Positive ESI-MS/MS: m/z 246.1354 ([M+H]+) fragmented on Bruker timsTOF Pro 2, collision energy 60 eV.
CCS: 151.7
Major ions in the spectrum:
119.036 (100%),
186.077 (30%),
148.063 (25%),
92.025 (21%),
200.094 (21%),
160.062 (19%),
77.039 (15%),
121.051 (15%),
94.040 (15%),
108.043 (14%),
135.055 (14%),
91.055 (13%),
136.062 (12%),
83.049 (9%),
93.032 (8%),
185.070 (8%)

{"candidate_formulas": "C12H15N5O (+1.9 ppm), C10H20N3O2P (-4.9 ppm), C11H20ClN3O (-5.6 ppm), C7H15F4N5 (+7.2 ppm), C11H19NO5 (+7.3 ppm); 8 CHNOPSFCl formulas within 10 ppm", "formula": "C12H15N5O", "precursor_ion": "C12H16N5O+", "diagnostic_ions": "136.062 = protonated adenine", "groups": "alcohol; pyrrolidine; imidazole; pyrimidine", "smiles": "OC1CCC2CCN(c3ncnc4nc[nH]c34)C12", "name": "rac-(3aR,6R,6aS)-1-(7H-purin-6-yl)-octahydrocyclopenta[b]pyrrol-6-ol"}
